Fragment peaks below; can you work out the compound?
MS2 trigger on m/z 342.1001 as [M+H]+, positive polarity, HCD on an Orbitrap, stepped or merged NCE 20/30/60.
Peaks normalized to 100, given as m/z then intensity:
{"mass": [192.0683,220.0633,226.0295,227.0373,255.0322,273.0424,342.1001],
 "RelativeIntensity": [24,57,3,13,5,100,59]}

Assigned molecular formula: C18H16ClN3O2
So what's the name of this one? 4-[3-(4-CHLOROPHENYL)IMIDAZO[1,2-A]PYRIDINE-2-CARBONYL]MORPHOLINE
Suggested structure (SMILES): c1cccc2nc(C(=O)N3CCOCC3)c(-c3ccc(Cl)cc3)n12
